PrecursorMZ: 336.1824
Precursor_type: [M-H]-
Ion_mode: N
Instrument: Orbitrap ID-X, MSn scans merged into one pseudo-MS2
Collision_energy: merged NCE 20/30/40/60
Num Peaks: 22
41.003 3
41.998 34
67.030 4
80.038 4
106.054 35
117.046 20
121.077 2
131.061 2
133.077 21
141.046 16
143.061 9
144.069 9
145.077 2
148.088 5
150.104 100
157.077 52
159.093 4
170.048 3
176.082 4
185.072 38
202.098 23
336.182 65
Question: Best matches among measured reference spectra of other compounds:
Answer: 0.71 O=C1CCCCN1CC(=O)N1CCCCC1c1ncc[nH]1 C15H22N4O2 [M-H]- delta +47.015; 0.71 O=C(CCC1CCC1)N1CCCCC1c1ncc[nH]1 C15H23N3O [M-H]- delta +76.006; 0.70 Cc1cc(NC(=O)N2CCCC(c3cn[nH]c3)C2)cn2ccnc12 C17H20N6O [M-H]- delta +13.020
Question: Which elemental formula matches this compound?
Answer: C19H23N5O
Question: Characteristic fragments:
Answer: 41.998 = cyanate
Question: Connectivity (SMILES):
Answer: CCc1nc2ccccc2n1CC(=O)N1CCCCC1c1ncc[nH]1
